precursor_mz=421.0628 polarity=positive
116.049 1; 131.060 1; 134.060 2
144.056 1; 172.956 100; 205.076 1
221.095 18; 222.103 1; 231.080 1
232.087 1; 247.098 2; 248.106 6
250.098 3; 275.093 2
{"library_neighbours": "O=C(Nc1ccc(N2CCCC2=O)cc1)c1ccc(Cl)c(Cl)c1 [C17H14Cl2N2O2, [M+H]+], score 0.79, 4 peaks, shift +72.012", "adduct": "[M+H]+", "formula": "C22H14Cl2N4O", "precursor_ion": "C22H15Cl2N4O+", "fragments": "172.956 C7H3Cl2O+", "smiles": "O=C(Nc1ccc2[nH]nc(-c3ccc4[nH]ccc4c3)c2c1)c1c(Cl)cccc1Cl", "name": "MD2-TLR4-IN-1", "instrument": "Orbitrap ID-X", "collision_energy": "NCE 60"}
